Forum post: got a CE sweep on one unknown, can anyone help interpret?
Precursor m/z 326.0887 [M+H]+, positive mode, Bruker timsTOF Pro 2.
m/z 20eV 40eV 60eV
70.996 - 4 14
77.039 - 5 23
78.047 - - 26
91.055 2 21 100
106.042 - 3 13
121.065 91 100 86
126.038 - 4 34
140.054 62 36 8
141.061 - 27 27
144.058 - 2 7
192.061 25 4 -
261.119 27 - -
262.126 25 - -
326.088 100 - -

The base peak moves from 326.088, C15H20NO3S2+, at the lowest energy to 91.055, C7H7+, at the highest.
Main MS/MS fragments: 141.061 C7H11NS+, 140.054 C7H10NS+, 126.038 C6H8NS+, 121.065 C8H9O+, 106.042 C7H6O+, 91.055 C7H7+, 78.047 C6H6+, 77.039 C6H5+
What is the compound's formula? C15H19NO3S2
Which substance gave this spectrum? 4-{[(3-methoxyphenyl)methanesulfonyl]methyl}-2-(propan-2-yl)-1,3-thiazole
Propose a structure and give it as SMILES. COc1cccc(CS(=O)(=O)Cc2csc(C(C)C)n2)c1
